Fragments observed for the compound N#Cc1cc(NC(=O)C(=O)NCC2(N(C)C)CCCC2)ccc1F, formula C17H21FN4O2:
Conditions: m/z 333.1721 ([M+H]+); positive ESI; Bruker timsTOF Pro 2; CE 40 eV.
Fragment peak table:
strong (>30%): 79.054 [C6H7+] 81.070 [C6H9+]
medium (5-30%): 77.038 [C6H5+] 163.030 [C8H4FN2O+]
weak (<5%): 135.036 [C7H4FN2+] 137.051 [C7H6FN2+]
Ion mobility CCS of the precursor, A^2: 188.7
